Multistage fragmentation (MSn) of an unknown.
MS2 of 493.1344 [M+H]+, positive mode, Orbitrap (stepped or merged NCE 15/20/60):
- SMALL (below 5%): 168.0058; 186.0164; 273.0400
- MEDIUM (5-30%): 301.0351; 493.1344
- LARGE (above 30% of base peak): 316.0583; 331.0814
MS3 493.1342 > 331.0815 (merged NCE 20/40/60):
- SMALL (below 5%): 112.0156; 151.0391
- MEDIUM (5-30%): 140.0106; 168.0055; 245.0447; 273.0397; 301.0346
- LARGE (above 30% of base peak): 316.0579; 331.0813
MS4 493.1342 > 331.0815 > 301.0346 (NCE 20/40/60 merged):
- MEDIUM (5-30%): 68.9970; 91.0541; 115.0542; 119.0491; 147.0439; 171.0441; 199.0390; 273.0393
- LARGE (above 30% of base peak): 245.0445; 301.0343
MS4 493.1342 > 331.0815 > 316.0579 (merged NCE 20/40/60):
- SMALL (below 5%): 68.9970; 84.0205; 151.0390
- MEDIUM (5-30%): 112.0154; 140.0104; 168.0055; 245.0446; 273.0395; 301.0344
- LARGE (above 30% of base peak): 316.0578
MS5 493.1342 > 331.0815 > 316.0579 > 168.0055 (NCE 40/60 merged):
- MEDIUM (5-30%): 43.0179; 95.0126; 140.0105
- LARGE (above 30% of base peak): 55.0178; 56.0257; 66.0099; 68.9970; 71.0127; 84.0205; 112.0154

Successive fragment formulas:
C23H25O12+ -(C6H10O5)-> C17H15O7+ -(C2H6)-> C15H9O7+
C23H25O12+ -(C6H10O5)-> C17H15O7+ -(CH3)-> C16H12O7+
Q: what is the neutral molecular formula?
C23H24O12
Likely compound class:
Phenylpropanoids and polyketides > Flavonoids > Flavonoid glycosides
Canonical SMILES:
COc1cc(-c2cc(=O)c3c(O)c(OC)c(OC4OC(CO)C(O)C(O)C4O)cc3o2)ccc1O
Name:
jaceoside
